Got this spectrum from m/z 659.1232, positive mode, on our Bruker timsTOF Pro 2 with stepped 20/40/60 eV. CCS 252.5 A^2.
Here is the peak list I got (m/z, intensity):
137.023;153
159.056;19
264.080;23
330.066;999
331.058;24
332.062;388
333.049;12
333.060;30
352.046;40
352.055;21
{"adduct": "[2M+H]+", "formula": "C16H12ClN3O3", "precursor_ion": "C32H25Cl2N6O6+", "smiles": "c1c(Cl)c(NC(=O)c2ccc3c(c2)ncn3C)cc2c1OCO2"}
